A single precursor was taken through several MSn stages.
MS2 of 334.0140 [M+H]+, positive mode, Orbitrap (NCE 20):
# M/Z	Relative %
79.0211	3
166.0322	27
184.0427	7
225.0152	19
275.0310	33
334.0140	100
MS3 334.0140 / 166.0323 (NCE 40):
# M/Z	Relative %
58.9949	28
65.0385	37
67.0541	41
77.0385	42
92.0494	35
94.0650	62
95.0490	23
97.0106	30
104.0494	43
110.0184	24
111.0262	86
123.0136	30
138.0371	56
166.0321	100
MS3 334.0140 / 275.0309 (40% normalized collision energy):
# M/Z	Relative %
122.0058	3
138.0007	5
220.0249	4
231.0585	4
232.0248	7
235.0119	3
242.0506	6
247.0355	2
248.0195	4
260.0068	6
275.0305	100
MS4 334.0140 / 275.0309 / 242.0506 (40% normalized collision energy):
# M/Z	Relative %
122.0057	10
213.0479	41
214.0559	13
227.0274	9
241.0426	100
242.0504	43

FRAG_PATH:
C14H12N3OS3+, minus CHNS gives C13H11N2OS2+, minus HS gives C13H10N2OS+
1. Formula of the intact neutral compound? C14H11N3OS3
2. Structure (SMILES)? Cc1sc2nc3n(c(=O)c2c1C)N=C(c1cccs1)CS3
3. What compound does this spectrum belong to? 7,8-dimethyl-2-(2-thienyl)-3H,9H-thieno[2',3':4,5]pyrimido[2,1-b][1,3,4]thiadiazin-9-one
